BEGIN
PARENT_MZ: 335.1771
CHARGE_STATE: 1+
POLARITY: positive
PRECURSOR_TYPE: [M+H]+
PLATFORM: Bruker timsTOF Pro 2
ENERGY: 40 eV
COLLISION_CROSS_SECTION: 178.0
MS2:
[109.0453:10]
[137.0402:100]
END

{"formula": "C18H23FN2O3", "groups": "amide, benzene ring, piperidine, aryl fluoride", "smiles": "Cc1cccc(C(=O)N2CCC(C3OCCC3C(N)=O)CC2)c1F", "name": "(2R,3S)-2-[1-(2-fluoro-3-methylbenzoyl)piperidin-4-yl]oxolane-3-carboxamide"}
